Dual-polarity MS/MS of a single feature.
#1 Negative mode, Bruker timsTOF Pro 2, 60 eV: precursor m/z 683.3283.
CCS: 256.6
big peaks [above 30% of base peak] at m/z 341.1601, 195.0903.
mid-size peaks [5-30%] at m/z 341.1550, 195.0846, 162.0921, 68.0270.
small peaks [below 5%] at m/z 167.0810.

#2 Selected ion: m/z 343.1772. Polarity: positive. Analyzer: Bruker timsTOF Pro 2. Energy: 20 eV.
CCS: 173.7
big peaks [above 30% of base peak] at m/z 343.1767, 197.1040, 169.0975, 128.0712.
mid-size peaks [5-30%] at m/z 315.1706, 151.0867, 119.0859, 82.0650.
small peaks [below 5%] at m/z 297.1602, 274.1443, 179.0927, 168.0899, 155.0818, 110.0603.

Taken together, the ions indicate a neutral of 342.1678 from 683.3283 as [2M-H]-; 342.1699 from 343.1772 as [M+H]+.
- Formula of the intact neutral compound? C18H22N4O3
- Peak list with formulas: from the [2M-H]- precursor, 341.1601 C18H21N4O3-, 195.0903 C8H11N4O2-, 162.0921 C10H12NO-, 68.0270 C2H2N3-
- Structure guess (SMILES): CCc1cccc(CC(=O)NC2CC(C(=O)O)CC2n2ccnn2)c1
